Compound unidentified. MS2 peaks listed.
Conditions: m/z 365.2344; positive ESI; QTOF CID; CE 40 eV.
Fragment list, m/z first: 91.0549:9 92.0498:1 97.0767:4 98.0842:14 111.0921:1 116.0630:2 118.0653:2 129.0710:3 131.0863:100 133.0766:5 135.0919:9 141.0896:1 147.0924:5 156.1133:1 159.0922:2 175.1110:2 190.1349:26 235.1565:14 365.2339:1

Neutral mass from [M+H]+: 365.2344 - 1.0073 = 364.2271 Da.
Candidates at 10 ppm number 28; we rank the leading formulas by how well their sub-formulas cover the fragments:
C19H29FN4O2 -0.9 ppm, 93%
C22H28N4O +2.2 ppm, 93%
C19H32N4OS -7.0 ppm, 93%
Tie-break: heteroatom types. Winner C22H28N4O (+2.2 ppm, RDBE 11); runner-up C19H29FN4O2 needs more element kinds.
Fragment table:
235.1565 C12H19N4O+, loss of C10H10
190.1349 C11H16N3+, loss of C11H13NO
135.0919 C8H11N2+, loss of C14H18N2O
133.0766 C8H9N2+, loss of C14H20N2O
131.0863 C10H11+, loss of C12H18N4O
98.0842 C5H10N2+, loss of C17H19N2O
91.0549 C7H7+, loss of C15H22N4O; benzyl/tropylium
Annotation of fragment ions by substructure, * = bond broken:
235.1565 *NC(=O)CN1CCN(Cc2ccccn2)CC1
190.1349 *CN1CCN(Cc2ccccn2)CC1
131.0863 *C1CCCc2ccccc21
91.0549 *Cc1ccccc1*
Note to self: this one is O=C(CN1CCN(Cc2ccccn2)CC1)NC1CCCc2ccccc21, C22H28N4O.
